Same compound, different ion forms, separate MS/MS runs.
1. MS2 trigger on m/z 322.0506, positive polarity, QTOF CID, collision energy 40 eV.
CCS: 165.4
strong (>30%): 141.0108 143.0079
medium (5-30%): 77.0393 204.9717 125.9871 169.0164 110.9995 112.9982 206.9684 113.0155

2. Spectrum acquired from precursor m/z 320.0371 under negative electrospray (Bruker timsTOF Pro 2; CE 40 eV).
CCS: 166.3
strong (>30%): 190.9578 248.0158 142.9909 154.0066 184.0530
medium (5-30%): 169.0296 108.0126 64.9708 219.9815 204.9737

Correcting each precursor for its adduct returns 321.0433 from 322.0506 as [M+H]+; 321.0444 from 320.0371 as [M-H]-.
Deduce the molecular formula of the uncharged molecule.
C12H16ClNO5S
Major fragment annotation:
from the [M-H]- precursor, 248.0158 C9H11ClNO3S-, 204.9737 C7H6ClO3S-, 190.9578 C6H4ClO3S-, 108.0126 C2H6NO2S-, 64.9708 HO2S-
Canonical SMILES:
CCN(CCC(=O)O)S(=O)(=O)c1ccc(Cl)c(OC)c1
